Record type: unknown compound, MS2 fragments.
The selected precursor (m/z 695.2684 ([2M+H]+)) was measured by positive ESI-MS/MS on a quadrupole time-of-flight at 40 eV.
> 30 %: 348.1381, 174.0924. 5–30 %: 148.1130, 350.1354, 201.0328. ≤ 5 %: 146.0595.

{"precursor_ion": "C34H43N6O6S2+", "formula": "C17H21N3O3S", "rdbe": "9", "groups": "amide; sulfonamide; benzene ring", "smiles": "Cc1ccc2c(c1)N(C(=O)c1[nH]c(C)c(S(N)(=O)=O)c1C)CCC2"}
